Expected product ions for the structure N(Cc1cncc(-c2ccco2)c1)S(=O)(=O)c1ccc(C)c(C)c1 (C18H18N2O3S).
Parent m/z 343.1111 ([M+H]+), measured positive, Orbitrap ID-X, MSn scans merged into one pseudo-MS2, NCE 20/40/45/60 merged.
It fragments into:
strong (>30%): 343.1106 173.0710 145.0521
medium (5-30%): 117.0572 174.0788 146.0599 158.0599 91.0541 89.0385 103.0541 90.0463 95.0490
